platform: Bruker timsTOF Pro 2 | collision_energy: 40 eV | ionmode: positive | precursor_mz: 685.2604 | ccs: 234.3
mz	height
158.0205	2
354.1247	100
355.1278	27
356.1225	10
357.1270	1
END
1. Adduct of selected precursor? [2M+Na]+
2. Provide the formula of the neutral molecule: C17H21N3O2S
3. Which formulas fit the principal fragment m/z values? 354.1247 C17H21N3NaO2S+
4. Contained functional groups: amide, pyridine, thiazole
5. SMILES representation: Cc1nc2c(s1)CCCC2CN(C)C(=O)Cn1ccccc1=O
